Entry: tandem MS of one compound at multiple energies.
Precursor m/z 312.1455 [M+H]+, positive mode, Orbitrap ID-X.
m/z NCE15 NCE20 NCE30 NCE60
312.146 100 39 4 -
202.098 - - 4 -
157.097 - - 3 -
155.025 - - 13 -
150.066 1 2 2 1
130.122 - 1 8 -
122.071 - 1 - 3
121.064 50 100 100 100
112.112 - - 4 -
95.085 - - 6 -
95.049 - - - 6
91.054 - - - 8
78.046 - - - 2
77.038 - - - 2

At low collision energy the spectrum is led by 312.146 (C16H18N5O2+); at high energy, 121.064 (C8H9O+) takes over.
FRAGMENTS	121.064 C8H9O+
FORMULA	C16H17N5O2
SMILES	COc1ccc(Cc2noc(C3CCc4ncnn4C3)n2)cc1
